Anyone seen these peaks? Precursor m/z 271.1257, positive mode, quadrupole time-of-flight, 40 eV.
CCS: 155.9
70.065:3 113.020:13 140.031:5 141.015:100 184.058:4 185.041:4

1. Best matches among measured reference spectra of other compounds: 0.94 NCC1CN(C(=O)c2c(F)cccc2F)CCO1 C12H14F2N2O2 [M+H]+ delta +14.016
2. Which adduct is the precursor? [M+H]+
3. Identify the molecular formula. C13H16F2N2O2
4. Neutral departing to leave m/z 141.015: C6H14N2O
5. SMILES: CC(N)C1CN(C(=O)c2cccc(F)c2F)CCO1
